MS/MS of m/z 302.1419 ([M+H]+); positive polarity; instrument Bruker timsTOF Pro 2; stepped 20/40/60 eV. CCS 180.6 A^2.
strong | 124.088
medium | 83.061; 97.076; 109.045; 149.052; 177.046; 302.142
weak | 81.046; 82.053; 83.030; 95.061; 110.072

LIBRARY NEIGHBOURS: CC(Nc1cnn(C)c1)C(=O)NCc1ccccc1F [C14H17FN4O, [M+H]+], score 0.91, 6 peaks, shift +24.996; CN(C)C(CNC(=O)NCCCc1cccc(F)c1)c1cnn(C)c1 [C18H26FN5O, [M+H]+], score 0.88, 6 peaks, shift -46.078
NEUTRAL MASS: 301.1339
FORMULA: C15H16FN5O
FRAGMENTS: 177.046 C9H6FN2O+; 149.052 C8H6FN2+; 109.045 C7H6F+; 83.061 C4H7N2+
DIAGNOSTIC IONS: 109.045 = fluorobenzyl
GROUPS: benzene ring, pyrazole, aryl fluoride
SMILES: Cc1ccc(-c2noc(C(C)Nc3cnn(C)c3)n2)cc1F
